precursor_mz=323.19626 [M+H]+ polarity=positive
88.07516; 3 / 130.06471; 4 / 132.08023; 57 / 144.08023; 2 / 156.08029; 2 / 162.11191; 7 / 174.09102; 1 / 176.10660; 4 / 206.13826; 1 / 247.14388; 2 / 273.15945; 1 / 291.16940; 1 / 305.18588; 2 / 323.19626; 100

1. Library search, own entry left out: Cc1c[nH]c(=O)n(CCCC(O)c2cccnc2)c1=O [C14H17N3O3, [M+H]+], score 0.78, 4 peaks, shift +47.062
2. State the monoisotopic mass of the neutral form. 322.1893
3. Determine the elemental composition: C17H26N2O4
4. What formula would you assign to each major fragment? 176.10660 C11H14NO+, 162.11191 C7H16NO3+, 132.08023 C9H10N+, 130.06471 C9H8N+
5. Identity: 1-[(2-HYDROXY-3-METHOXYPROPYL)(2-HYDROXYETHYL)AMINO]-3-(1H-INDOL-1-YL)PROPAN-2-OL
6. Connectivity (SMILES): OC(CN(CCO)CC(O)COC)Cn1ccc2ccccc21
7. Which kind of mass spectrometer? Orbitrap ID-X
8. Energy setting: NCE 20
